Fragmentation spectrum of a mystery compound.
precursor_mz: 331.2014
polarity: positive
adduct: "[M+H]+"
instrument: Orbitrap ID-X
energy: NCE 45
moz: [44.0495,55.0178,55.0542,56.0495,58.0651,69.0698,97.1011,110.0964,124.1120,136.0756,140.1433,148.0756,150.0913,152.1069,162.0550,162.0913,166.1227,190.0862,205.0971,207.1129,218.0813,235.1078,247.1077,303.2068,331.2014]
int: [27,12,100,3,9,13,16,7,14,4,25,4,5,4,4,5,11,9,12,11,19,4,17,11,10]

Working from [M+H]+: M = 331.2014 - 1.0073 = 330.1941 Da.
Searched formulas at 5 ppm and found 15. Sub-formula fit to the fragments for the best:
C9H24F2N8O3 +0.5 ppm, 79%
C19H26N2O3 -0.7 ppm, 100%
C10H28FN6O3P -1.0 ppm, 80%
C12H26N8OS -2.7 ppm, 85%
C19H26N2O3 is favoured by the fragmentation data (-0.7 ppm; RDBE 8).
So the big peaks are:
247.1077 C13H15N2O3+, loss of C6H12
218.0813 C12H12NO3+, loss of C7H15N
140.1433 C9H18N+, loss of C10H9NO3
55.0542 C4H7+, loss of C15H20N2O3
44.0495 C2H6N+, loss of C17H21NO3
Formula C19H26N2O3 - structure CCOc1ccc(N2C(=O)CC(N3CCCCC3CC)C2=O)cc1.
